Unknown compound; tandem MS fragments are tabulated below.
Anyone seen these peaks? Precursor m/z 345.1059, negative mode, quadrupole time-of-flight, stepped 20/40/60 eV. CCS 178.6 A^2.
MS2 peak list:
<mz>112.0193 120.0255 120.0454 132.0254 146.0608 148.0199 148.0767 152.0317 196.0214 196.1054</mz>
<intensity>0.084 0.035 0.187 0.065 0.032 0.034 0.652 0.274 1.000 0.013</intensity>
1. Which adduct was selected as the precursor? [M-H]-
2. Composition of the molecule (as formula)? C18H16F2N2O3
3. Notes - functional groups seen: amide, phenol, benzene ring, aryl fluoride
4. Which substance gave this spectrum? 2,4-difluoro-N-[2-(8-hydroxy-1,2,3,4-tetrahydroquinolin-1-yl)-2-oxoethyl]benzamide
5. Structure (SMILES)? O=C(NCC(=O)N1CCCc2cccc(O)c21)c1ccc(F)cc1F
